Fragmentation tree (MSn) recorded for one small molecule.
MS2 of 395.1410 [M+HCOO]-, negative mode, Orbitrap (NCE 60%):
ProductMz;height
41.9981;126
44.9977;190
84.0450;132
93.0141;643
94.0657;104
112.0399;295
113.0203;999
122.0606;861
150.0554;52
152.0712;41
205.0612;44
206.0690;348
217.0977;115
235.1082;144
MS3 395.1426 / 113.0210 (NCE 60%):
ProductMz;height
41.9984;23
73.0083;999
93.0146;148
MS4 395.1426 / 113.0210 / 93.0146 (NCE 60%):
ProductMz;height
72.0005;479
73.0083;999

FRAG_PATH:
C19H21F2N2O5-, minus C13H18N2O5 gives C6H3F2-, minus FH gives C6H2F-
Formula	C18H20F2N2O3
Smiles	OC(c1c(F)cccc1F)C(CC)NC(=O)c1cc(CC)[nH]c(=O)c1
